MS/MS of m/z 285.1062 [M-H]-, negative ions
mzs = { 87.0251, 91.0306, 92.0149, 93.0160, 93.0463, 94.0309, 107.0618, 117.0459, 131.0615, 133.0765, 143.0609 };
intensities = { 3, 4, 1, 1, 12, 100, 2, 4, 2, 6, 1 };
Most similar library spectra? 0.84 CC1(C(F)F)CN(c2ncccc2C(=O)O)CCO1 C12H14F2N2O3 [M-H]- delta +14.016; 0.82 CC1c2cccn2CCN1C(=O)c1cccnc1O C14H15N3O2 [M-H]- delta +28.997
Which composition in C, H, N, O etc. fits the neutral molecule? C13H16F2N2O3
Deduced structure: CC1CN(c2ncccc2C(=O)O)CC(C)(C(F)F)O1
Which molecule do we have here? 2-[2-(difluoromethyl)-2,6-dimethylmorpholin-4-yl]pyridine-3-carboxylic acid
Instrument: Bruker timsTOF Pro 2
Energy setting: 60 eV
CCS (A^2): 162.7
